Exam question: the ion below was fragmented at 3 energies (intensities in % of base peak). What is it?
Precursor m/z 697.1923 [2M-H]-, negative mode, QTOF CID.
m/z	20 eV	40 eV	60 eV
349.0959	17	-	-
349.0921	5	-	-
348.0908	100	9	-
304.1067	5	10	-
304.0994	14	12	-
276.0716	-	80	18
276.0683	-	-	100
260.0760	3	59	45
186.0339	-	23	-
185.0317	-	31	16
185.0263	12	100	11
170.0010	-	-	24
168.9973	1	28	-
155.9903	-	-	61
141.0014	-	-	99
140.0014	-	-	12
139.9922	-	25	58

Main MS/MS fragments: 348.0908 C17H18NO5S-; 260.0760 C14H14NO2S-; 185.0263 C8H9O3S-; 168.9973 C7H5O3S-; 141.0014 C6H5O2S-; 139.9922 C6H4O2S-. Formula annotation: C17H19NO5S. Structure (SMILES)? CCOc1ccc(S(=O)(=O)N(C)c2ccc(C)cc2)cc1C(=O)O. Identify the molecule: 2-ethoxy-5-[methyl(4-methylphenyl)sulfamoyl]benzoic acid.
